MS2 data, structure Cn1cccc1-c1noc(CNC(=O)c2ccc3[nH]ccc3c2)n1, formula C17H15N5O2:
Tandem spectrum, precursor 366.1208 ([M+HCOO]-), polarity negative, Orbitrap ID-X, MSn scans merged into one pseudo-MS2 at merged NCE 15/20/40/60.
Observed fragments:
41.9984|26[CNO-] 44.9978|6 71.0251|7[C2H3N2O-] 105.0333|12[C5H3N3-] 105.0459|6 115.0428|7[C8H5N-] 116.0508|19[C8H6N-] 120.0569|23[C6H6N3-] 141.0460|29[C9H5N2-] 155.0617|48[C10H7N2-] 159.0566|18[C9H7N2O-] 169.0409|6 170.0487|5 171.0566|53[C10H7N2O-] 177.0784|28[C8H9N4O-] 320.1153|100[C17H14N5O2-]
